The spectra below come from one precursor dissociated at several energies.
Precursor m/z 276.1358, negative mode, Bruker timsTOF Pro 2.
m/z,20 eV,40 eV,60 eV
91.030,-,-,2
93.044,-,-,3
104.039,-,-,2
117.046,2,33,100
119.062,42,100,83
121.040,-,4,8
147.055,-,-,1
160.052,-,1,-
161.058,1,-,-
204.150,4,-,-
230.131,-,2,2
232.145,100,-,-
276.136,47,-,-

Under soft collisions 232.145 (C13H18N3O-) leads; under hard collisions 117.046 (C7H5N2-) leads.
Which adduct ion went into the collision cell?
[M-H]-
Candidate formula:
C14H19N3O3
Structural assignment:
CC(C)CC(NC(=O)c1ccnc2c1CCN2)C(=O)O
